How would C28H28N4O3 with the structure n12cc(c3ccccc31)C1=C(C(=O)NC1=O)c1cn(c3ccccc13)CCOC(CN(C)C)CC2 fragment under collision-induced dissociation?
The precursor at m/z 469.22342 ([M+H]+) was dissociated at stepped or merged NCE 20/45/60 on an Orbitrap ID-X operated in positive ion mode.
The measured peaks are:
strong (>30%): 58.06487
medium (5-30%): 82.06480 84.08046 98.09613 289.09764 469.22301
weak (<5%): 42.03373 118.06485
